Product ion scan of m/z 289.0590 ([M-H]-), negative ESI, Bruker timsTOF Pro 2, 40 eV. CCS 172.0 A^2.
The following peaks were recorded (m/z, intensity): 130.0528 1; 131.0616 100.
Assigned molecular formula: C13H14N4S2. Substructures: aniline nitrogen, nitrile, thioether, benzene ring. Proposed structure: Cc1cccc(Nc2nnc(SCCCC#N)s2)c1.
